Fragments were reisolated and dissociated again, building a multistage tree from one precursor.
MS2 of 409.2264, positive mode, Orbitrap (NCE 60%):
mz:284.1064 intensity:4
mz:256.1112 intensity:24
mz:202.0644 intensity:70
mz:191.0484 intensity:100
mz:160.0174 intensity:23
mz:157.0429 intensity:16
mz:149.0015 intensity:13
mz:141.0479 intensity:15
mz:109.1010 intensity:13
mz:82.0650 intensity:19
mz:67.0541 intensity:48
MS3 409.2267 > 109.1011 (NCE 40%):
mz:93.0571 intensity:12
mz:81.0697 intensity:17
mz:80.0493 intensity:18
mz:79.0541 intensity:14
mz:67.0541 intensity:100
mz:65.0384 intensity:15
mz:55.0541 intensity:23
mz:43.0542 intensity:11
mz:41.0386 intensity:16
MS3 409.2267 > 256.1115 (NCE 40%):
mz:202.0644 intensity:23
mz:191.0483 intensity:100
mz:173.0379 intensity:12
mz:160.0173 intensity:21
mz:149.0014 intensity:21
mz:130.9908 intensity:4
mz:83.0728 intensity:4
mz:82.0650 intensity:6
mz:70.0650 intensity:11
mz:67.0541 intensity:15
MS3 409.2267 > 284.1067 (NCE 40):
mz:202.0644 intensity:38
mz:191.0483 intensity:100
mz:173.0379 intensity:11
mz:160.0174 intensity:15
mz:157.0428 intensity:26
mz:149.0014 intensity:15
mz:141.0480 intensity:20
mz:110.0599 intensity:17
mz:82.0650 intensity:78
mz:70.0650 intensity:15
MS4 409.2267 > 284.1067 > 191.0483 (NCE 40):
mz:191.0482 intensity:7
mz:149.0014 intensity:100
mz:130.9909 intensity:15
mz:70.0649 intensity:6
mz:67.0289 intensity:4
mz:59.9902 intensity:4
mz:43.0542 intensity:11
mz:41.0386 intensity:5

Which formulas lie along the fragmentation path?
C20H33N4O3S+ -(C12H20N4O3S)-> C8H13+
C20H33N4O3S+ -(C9H15NO)-> C11H18N3O2S+
C20H33N4O3S+ -(C8H15N)-> C12H18N3O3S+ -(C6H7N)-> C6H11N2O3S+
{"adduct": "[M+H]+", "formula": "C20H32N4O3S", "smiles": "CC(C)n1cnc(S(=O)(=O)N2CCC(C(=O)NCCC3=CCCCC3)CC2)c1", "name": "N-[2-(CYCLOHEX-1-EN-1-YL)ETHYL]-1-{[1-(PROPAN-2-YL)-1H-IMIDAZOL-4-YL]SULFONYL}PIPERIDINE-4-CARBOXAMIDE"}
